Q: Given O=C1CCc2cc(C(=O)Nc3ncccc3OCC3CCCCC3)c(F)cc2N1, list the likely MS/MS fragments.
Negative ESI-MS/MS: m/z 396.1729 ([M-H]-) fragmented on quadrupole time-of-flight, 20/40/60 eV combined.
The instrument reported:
- Big peaks (over 30%): 164.0521 396.1735
- Mid-size peaks (5 to 30%): 162.0360 250.0627 251.0693 279.0653 376.1682
- Small peaks (up to 5%): 280.0744
CCS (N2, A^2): 200.3
